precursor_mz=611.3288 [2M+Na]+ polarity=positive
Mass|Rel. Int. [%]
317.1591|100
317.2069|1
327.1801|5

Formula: C14H22N4O3. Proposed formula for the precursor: C28H44N8NaO6+. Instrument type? Bruker timsTOF Pro 2. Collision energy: 20 eV. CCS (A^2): 232.6.
